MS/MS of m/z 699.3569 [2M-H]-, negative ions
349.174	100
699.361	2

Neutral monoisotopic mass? 350.1817
Elemental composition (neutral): C16H25F3N2O3
Proposed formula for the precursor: C32H49F6N4O6-
Write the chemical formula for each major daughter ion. 349.174 C16H24F3N2O3-
Instrument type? Bruker timsTOF Pro 2
Energy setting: 20 eV
CCS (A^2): 268.1
